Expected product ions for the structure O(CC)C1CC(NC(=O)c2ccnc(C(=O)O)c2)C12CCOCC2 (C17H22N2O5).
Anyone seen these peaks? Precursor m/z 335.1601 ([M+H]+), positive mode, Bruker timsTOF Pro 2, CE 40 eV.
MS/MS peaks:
78.034 49 C5H4N+
79.055 37 C6H7+
91.054 46 C7H7+
93.070 72 C7H9+
105.070 100 C8H9+
106.029 58 C6H4NO+
122.024 49 C6H4NO2+
142.099 42 C8H14O2+
147.056 53 C8H7N2O+
149.035 69 C7H5N2O2+
150.019 59 C7H4NO3+
174.092 53 C11H12NO+
